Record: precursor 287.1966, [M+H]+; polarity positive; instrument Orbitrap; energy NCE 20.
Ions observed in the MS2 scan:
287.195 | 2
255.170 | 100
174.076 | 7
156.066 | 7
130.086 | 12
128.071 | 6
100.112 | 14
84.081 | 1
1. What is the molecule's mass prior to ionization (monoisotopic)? 286.1893
2. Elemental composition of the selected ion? C14H27N2O4+
3. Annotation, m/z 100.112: C6H14N+
4. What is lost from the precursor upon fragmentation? CH4O (methanol) to 255.170
5. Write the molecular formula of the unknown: C14H26N2O4
6. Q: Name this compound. 1-[(2-ethyl-2-methoxybutyl)carbamoyl]-3-methylpyrrolidine-3-carboxylic acid
7. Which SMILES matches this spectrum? CCC(CC)(CNC(=O)N1CCC(C)(C(=O)O)C1)OC
